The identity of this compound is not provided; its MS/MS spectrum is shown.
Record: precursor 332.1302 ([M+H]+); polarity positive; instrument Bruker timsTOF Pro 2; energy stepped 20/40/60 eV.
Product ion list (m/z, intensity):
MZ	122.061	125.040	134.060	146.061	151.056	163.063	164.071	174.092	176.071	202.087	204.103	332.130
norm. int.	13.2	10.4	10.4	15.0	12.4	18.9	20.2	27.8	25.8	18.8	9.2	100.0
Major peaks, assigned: 176.071 C10H10NO2+; 174.092 C11H12NO+; 164.071 C9H10NO2+; 163.063 C9H9NO2+; 151.056 C9H8FO+; 134.060 C8H8NO+; 125.040 C7H6FO+. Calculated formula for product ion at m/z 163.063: C9H9NO2+. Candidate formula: C18H18FNO4. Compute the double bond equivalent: 10. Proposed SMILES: O=C1CCc2ccc(OCC(O)COc3ccc(F)cc3)cc2N1.
